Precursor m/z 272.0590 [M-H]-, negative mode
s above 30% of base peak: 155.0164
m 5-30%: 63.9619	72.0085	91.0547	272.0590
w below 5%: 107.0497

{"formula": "C11H15NO5S", "fragments": "155.0164 C7H7O2S-; 91.0547 C7H7-; 63.9619 O2S-", "smiles": "Cc1ccc(S(=O)(=O)NC(C(=O)O)C(C)O)cc1", "instrument": "Orbitrap ID-X", "collision_energy": "NCE 20/30/60 merged"}
